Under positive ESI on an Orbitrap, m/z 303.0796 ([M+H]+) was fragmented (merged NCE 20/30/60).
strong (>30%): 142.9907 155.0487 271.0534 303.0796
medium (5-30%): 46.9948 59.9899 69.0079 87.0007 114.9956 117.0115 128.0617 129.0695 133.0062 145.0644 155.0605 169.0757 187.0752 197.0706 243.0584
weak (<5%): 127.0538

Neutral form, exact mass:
302.0725
Main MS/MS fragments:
271.0534 C14H11N2O2S+, 197.0706 C12H9N2O+, 187.0752 C12H11O2+, 155.0605 C10H7N2+, 145.0644 C10H9O+, 129.0695 C10H9+, 128.0617 C10H8+, 117.0115 C3H5N2OS+
Any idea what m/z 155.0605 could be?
C10H7N2+
Which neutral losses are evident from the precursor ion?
CH4O (methanol) to 271.0534
Composition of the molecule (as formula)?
C15H14N2O3S
Number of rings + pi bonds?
10
Substructure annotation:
ester, lactam, methoxy, thioether, benzene ring
Canonical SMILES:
COC(=O)C1=C(C)N=C2SCC(=O)N2C1c1ccccc1
